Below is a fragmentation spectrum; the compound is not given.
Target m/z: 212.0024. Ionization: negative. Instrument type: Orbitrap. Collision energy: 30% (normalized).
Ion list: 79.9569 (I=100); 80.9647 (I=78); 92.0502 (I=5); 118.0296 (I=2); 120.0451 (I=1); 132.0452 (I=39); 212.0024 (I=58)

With [M-H]- as the ion type, we get M = 212.0024 + 1.0073 = 213.0097.
Against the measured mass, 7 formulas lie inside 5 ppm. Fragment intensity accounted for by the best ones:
C8H7NO4S +0.5 ppm, 100%
C6H9F2NOS2 +1.5 ppm, 2%
C5H8FNO5S -4.9 ppm, 79%
The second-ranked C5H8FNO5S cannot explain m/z 132.0452, whereas C8H7NO4S assigns it as C8H6NO-.
Formula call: C8H7NO4S | +0.5 ppm | RDBE 6
Annotated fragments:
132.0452 C8H6NO-, loss of sulfur trioxide (O3S)
80.9647 HO3S-, loss of C8H5NO
79.9569 O3S-, loss of C8H6NO; SO3 radical anion
Structural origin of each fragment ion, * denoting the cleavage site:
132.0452 *Oc1c[nH]c2ccccc12
80.9647 *S(=O)(=O)O
79.9569 *S(=O)(=O)O
Identification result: Indoxyl sulfate (C8H7NO4S) with SMILES O=S(=O)(O)Oc1c[nH]c2ccccc12.
Anyone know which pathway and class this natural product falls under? Alkaloids; Tryptophan alkaloids
